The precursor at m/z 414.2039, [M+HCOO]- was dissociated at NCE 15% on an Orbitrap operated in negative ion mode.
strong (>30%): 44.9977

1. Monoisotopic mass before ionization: 369.2052
2. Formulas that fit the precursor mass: C21H27N3O3 (+1.2 ppm), C19H29F2N3S (+1.8 ppm), C13H31N5O5S (+3.0 ppm), C16H28ClN7O (+3.6 ppm), C16H36ClN3S2 (+4.8 ppm); 22 CHNOPSFCl formulas within 5 ppm
3. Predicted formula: C21H27N3O3
4. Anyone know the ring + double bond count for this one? 10
5. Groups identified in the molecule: urea; benzene ring; morpholine
6. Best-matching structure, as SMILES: O=C(NCc1noc2c1CCCC2)N1CCOC(CCc2ccccc2)C1
